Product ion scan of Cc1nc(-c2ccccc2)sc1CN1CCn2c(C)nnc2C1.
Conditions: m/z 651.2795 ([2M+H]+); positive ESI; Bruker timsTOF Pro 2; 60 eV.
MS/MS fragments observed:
M/Z;Intensity
111.0797;44
123.0927;48
137.0824;42
138.0902;37
139.0985;22
151.0985;305
176.0526;26
188.0534;352
326.1436;1000
